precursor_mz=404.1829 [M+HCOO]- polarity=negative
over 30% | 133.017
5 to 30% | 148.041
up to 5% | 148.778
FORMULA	C19H25N3O4
FRAGMENTS	148.041 C8H6NO2-, 133.017 C7H3NO2-
RDBE	9
SMILES	COc1cc(C#N)ccc1OCCCC(=O)NCC(=O)N1CCCCC1
INSTRUMENT	Bruker timsTOF Pro 2
COLLISION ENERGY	60 eV
CCS	197.8
